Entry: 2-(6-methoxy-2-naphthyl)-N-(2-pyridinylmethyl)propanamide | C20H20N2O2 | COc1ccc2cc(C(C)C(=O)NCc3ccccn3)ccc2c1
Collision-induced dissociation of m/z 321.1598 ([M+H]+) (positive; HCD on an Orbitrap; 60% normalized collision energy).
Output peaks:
92.0495 [6] C6H6N+ / 109.0758 [34] C6H9N2+ / 110.0599 [29] / 142.0778 [4] C11H10+ / 153.0697 [16] C12H9+ / 154.0775 [19] C12H10+ / 155.0854 [14] C12H11+ / 169.0646 [4] C12H9O+ / 170.0726 [63] C12H10O+ / 185.0960 [100] C13H13O+
